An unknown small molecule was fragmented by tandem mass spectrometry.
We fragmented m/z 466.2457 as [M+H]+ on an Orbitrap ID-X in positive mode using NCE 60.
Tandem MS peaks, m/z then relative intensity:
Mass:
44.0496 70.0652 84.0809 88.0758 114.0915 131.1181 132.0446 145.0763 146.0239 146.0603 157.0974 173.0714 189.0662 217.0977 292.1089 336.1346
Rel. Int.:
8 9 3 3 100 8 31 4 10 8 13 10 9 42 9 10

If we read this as [M+H]+, the neutral should be 466.2457 - 1.0073 = 465.2384 Da.
Filtering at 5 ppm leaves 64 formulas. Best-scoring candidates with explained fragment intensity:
C22H32FN5O5 -0.7 ppm, 93%
C25H31N5O4 +1.8 ppm, 100%
C23H36N3O5P -1.8 ppm, 93%
Taking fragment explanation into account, C25H31N5O4 ranks highest (+1.8 ppm; RDBE 13).
Fragment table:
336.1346 C19H18N3O3+, loss of C6H14N2O
292.1089 C17H14N3O2+, loss of C8H18N2O2
217.0977 C12H13N2O2+, loss of C13H19N3O2
189.0662 C10H9N2O2+, loss of C15H23N3O2
173.0714 C10H9N2O+, loss of C15H23N3O3
157.0974 C7H13N2O2+, loss of C18H19N3O2
146.0239 C8H4NO2+, loss of C17H28N4O2
132.0446 C8H6NO+, loss of C17H26N4O3
114.0915 C6H12NO+, loss of C19H20N4O3
Substructures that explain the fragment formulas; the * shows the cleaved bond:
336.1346 *C(=O)Nc1ccc(C(=O)C=Cc2cccc(N3CCOCC3)n2)cc1
292.1089 *CCNC(=O)Nc1ccc(C(=O)C=Cc2cccc(*)n2)cc1
217.0977 *C(=O)C=Cc1cccc(N2CCOCC2)n1
157.0974 *C(=O)NCCN1CCOCC1
All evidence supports C25H31N5O4 with the connectivity O1CCN(CCNC(=O)Nc2ccc(C(=O)C=Cc3cccc(N4CCOCC4)n3)cc2)CC1.
